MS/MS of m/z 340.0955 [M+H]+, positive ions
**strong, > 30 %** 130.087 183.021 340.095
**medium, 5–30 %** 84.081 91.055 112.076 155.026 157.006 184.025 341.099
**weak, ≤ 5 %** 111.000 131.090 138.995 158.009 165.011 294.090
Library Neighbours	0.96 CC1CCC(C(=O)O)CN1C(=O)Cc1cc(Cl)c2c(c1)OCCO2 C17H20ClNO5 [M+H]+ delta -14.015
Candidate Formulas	C16H18ClNO5 (+2.6 ppm), C20H15F2NS (-3.3 ppm), C9H21Cl2F2N5S (+5.7 ppm), C12H14FN7O2S (-9.3 ppm); 83 CHNOPSFCl formulas within 10 ppm
Formula	C16H18ClNO5
Smiles	CC1(C(=O)O)CCN(C(=O)Cc2cc(Cl)c3c(c2)OCCO3)C1
Name	1-[2-(8-chloro-2,3-dihydro-1,4-benzodioxin-6-yl)acetyl]-3-methylpyrrolidine-3-carboxylic acid
Instrument	Bruker timsTOF Pro 2
Collision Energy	stepped 20/40/60 eV
Ccs	179.7
